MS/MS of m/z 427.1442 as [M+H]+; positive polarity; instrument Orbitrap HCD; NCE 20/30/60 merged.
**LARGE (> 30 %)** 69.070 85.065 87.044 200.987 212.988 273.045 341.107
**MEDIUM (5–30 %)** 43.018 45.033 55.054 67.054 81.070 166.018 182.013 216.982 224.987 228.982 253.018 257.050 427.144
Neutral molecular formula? C22H28Cl2O4. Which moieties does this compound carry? carboxylic acid, ketone, benzene ring, aryl chloride. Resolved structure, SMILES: CCCCC1(C2CCCC2)Cc2cc(OCCCC(=O)O)c(Cl)c(Cl)c2C1=O. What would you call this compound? DCPIB.
